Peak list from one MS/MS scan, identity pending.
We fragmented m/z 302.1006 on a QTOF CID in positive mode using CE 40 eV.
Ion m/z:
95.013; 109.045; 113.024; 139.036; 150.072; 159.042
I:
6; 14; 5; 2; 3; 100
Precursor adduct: [M+H]+. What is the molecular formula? C14H14F3NO3. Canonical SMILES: CN(Cc1ccccc1C(F)(F)F)C(=O)C1(C(=O)O)CC1.
